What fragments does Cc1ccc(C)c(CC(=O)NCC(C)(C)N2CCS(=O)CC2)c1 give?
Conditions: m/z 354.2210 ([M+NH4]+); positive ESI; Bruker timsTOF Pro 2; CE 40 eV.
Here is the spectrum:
{"peakList": [[91.0546,999,"C7H7+"],[172.1123,444,"C12H14N+"],[106.0656,114],[134.0604,62],[160.1144,37],[136.0765,20,"C8H10NO+"]]}
